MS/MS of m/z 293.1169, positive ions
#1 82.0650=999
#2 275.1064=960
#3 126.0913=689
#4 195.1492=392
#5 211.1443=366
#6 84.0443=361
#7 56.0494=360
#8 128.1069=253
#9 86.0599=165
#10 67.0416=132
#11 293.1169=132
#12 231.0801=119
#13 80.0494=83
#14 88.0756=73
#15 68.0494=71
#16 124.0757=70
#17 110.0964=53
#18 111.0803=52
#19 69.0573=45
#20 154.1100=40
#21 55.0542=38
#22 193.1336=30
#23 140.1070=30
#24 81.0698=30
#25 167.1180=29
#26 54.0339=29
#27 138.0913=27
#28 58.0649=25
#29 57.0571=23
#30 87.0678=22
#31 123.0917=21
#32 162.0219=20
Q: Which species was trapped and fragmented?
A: [M+H]+
Q: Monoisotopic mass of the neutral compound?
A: 292.1093
Q: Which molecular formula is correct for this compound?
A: C11H20N2O5S
Q: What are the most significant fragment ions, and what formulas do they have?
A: 275.1064 C11H19N2O4S+, 126.0913 C7H12NO+, 84.0443 C4H6NO+, 82.0650 C5H8N+, 56.0494 C3H6N+
Q: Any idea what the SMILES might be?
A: O=C(O)CCC1CCN(S(=O)(=O)N2CCOCC2)C1
Q: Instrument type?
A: Orbitrap ID-X, MSn scans merged into one pseudo-MS2
Q: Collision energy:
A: stepped or merged NCE 20/30/40/60
